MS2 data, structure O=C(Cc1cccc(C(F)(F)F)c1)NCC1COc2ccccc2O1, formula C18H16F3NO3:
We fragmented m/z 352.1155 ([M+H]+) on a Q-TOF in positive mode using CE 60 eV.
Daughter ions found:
- high (over 30%): 109.045 [C7H6F+], 159.042 [C8H6F3+]
- mid (5 to 30%): 77.039 [C6H5+], 91.054 [C7H7+], 95.050 [C6H7O+], 103.054 [C8H7+], 119.030 [C8H4F+], 121.029 [C7H5O2+], 139.036 [C8H5F2+]
- low (up to 5%): 107.050 [C7H7O+], 119.049 [C8H7O+], 121.065 [C8H9O+], 149.061
